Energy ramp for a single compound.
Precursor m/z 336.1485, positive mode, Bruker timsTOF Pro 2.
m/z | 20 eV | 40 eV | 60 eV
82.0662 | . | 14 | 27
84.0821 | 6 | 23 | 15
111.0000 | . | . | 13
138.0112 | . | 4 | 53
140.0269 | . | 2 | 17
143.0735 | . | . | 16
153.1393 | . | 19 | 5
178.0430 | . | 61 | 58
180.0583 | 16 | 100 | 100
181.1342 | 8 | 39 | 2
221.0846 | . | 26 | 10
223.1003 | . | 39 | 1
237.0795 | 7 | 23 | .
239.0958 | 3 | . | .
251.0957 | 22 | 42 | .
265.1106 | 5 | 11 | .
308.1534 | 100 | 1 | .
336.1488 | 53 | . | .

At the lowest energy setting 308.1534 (C16H23ClN3O+) is the base peak; at the highest, 180.0583 (C10H11ClN+) is.
Q: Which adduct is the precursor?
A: [M+H]+
Q: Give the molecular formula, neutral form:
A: C17H22ClN3O2
Q: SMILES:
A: CN1CCCN(C2CCCN(c3ccccc3Cl)C2=O)CC1=O
